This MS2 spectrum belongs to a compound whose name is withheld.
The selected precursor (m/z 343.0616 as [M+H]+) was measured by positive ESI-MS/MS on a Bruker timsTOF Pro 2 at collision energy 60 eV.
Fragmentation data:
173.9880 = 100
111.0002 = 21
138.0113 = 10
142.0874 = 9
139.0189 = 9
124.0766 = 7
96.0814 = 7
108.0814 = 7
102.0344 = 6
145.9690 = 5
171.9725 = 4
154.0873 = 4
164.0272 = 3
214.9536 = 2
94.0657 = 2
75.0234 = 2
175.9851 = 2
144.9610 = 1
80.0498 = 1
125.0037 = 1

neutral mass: 342.0538
precursor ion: C15H17Cl2N2O3+
formula: C15H16Cl2N2O3
rdbe: 8
smiles: O=C(O)C1CCN(C2CCN(c3ccc(Cl)cc3Cl)C2=O)C1
